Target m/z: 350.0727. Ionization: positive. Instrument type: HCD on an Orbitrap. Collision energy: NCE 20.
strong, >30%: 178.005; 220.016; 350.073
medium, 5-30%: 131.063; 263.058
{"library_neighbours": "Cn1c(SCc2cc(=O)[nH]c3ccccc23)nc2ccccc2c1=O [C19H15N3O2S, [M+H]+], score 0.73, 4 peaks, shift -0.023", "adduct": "[M+H]+", "neutral_mass": "349.0652", "candidate_formulas": "C16H16ClN3O2S (+0.7 ppm), C13H17ClFN3O3S (-2.6 ppm), C8H14F3N5O5S (-3.9 ppm); 52 CHNOPSFCl formulas within 5 ppm", "formula": "C16H16ClN3O2S", "smiles": "CCSC1=NCCN1C(=O)c1c(-c2ccccc2Cl)noc1C"}
